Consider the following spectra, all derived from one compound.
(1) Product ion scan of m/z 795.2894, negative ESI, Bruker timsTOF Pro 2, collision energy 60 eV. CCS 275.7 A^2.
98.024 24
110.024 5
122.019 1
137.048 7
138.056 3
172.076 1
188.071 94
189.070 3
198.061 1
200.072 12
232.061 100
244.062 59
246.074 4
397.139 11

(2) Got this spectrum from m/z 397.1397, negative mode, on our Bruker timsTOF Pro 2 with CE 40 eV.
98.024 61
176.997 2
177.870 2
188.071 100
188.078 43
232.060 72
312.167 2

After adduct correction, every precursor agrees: 398.1483 from 795.2894 as [2M-H]-, 398.1470 from 397.1397 as [M-H]-.
Formula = C21H22N2O6
Fragments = from the [M-H]- precursor, 232.060 C12H10NO4-; 188.071 C11H10NO2-; 98.024 C4H4NO2-
Smiles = COc1ccc(N2CC(C(=O)NCc3cccc(C(=O)O)c3)CC2=O)cc1OC
